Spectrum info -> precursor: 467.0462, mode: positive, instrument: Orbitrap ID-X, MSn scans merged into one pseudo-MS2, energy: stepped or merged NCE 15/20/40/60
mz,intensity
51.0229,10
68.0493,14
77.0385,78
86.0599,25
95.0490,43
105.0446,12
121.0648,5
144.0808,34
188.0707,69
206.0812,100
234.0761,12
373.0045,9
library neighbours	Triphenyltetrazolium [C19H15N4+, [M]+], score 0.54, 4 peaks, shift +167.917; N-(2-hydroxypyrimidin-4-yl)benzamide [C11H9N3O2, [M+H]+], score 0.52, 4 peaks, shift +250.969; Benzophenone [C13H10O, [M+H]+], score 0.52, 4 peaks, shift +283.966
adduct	[M+H]+
formula	C19H19IN2O4
precursor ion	C19H20IN2O4+
fragments	234.0761 C12H12NO4+; 206.0812 C11H12NO3+; 188.0707 C11H10NO2+; 144.0808 C10H10N+; 95.0490 C6H7O+; 86.0599 C4H8NO+; 77.0385 C6H5+; 68.0493 C4H6N+
rdbe	11
groups	amide, alcohol, carbamate, benzene ring, pyrrolidine
smiles	Cc1cc(I)ccc1NC(=O)C1CC(O)CN1C(=O)Oc1ccccc1
